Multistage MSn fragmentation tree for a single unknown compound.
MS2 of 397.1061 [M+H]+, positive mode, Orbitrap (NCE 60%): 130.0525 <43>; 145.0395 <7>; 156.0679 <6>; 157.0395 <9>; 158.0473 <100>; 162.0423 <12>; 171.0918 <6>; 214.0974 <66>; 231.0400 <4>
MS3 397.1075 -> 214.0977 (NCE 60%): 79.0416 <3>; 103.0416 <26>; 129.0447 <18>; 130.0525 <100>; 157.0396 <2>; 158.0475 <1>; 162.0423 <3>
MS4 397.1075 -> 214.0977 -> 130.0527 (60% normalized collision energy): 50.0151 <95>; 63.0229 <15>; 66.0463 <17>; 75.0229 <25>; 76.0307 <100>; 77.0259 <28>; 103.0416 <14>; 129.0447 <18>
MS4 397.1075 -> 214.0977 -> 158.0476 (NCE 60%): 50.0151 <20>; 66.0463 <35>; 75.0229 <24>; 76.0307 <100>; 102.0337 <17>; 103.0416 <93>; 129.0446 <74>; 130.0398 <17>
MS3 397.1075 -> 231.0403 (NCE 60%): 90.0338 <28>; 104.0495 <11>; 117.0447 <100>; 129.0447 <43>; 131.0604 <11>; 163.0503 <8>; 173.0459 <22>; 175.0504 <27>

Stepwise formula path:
C20H18ClN4O3+ -(C8H6ClNO2)-> C12H12N3O+ -(C4H6NO)-> C8H6N2+
C20H18ClN4O3+ -(C8H6ClNO2)-> C12H12N3O+ -(C3H6N)-> C9H6N2O+
So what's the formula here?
C20H17ClN4O3
Candidate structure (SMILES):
O=C(Cn1c(=O)cnc2cc(C(=O)NC3CC3)ccc21)Nc1ccc(Cl)cc1
